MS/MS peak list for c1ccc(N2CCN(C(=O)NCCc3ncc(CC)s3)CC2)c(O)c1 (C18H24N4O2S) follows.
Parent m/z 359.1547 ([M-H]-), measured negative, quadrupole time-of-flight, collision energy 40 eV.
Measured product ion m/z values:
m/z:177.104, I:100, id:C10H13N2O-; m/z:107.038, I:10; m/z:108.045, I:7, id:C6H6NO-; m/z:175.088, I:2, id:C10H11N2O-
CCS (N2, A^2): 181.3
